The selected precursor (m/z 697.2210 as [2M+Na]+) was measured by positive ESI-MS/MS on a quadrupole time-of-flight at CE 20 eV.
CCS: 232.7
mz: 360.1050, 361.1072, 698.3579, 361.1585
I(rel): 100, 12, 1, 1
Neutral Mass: 337.1150
Formula: C15H14F3N5O
